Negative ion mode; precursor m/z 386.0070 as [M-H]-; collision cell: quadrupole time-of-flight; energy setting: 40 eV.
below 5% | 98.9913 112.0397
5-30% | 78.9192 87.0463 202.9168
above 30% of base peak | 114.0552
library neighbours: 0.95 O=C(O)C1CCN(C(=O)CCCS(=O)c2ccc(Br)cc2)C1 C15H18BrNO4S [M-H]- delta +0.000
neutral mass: 387.0140
formula: C15H18BrNO4S
precursor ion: C15H17BrNO4S-
smiles: O=C(O)C1CCCN1C(=O)CCCS(=O)c1ccc(Br)cc1
name: 1-[4-(4-bromobenzenesulfinyl)butanoyl]pyrrolidine-2-carboxylic acid
